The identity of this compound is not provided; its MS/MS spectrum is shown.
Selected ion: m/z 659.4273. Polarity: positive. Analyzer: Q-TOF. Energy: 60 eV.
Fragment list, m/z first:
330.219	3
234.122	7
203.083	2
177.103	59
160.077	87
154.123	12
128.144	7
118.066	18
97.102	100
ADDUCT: [2M+H]+
FRAGMENTS: 177.103 C10H13N2O+; 160.077 C10H10NO+; 154.123 C9H16NO+; 118.066 C8H8N+; 97.102 C7H13+
FORMULA: C19H27N3O2
GROUPS: lactam; urea; benzene ring
SMILES: CN(C(=O)NCC1CC(=O)Nc2ccccc21)C1CCCCCC1
